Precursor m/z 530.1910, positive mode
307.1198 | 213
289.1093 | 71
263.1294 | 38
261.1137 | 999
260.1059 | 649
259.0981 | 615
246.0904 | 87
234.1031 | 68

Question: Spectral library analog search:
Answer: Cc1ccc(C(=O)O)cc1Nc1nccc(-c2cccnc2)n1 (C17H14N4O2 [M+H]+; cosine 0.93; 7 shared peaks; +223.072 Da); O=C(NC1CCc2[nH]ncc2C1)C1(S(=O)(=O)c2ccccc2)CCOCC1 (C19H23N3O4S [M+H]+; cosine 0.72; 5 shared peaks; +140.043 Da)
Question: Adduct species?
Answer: [M+H]+
Question: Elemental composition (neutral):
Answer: C28H22F3N7O
Question: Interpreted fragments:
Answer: 289.1093 C17H13N4O+, 261.1137 C16H13N4+, 259.0981 C16H11N4+
Question: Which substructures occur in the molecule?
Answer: amide; aniline nitrogen; benzene ring; pyridine; imidazole; pyrimidine; trifluoromethyl
Question: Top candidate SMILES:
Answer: Cc1cn(-c2cc(NC(=O)c3ccc(C)c(Nc4nccc(-c5cccnc5)n4)c3)cc(C(F)(F)F)c2)cn1
Question: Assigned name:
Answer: Nilotinib
Question: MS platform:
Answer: Orbitrap ID-X
Question: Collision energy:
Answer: NCE 60
